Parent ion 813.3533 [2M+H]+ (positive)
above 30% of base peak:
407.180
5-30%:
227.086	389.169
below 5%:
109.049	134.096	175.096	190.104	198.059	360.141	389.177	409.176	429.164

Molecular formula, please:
C21H27FN2O3S
For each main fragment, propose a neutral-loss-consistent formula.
134.096 C9H12N+
Elucidated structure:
N(C)(C)c1cc(S(=O)(=O)N2CCC(O)(Cc3ccccc3F)CC2)ccc1C
Instrument:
Bruker timsTOF Pro 2
Which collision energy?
stepped 20/40/60 eV
CCS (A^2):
277.5
